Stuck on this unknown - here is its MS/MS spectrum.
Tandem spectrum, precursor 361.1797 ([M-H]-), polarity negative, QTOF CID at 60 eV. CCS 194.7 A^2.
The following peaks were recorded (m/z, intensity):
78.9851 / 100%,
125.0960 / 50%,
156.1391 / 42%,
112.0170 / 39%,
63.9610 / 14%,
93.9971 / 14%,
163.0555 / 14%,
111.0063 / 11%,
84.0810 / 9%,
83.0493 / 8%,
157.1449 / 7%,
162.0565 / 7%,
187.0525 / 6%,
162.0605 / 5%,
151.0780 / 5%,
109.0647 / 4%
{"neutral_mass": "362.1875", "precursor_ion": "C16H29N2O5S-", "fragments": "156.1391 C9H18NO-, 125.0960 C8H13O-, 78.9851 CH3O2S-", "formula": "C16H30N2O5S", "rdbe": "3", "smiles": "CC(C)CC(C)(CC(=O)O)C(=O)N(C)C1CCN(S(C)(=O)=O)CC1"}
